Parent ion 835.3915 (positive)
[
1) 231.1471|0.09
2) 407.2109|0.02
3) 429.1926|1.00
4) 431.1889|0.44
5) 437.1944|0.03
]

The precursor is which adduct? [2M+Na]+
Best-fit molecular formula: C22H31ClN2O3
Write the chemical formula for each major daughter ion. 231.1471 C12H20N2NaO+
Notes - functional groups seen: amide, benzene ring, piperidine, aryl chloride
Structure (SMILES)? Cc1cc(Cl)ccc1OC(C)C(=O)N1CCC(NC(=O)C2CCCCC2)CC1
Instrument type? Bruker timsTOF Pro 2
Collision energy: stepped 20/40/60 eV
Collision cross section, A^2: 283.5
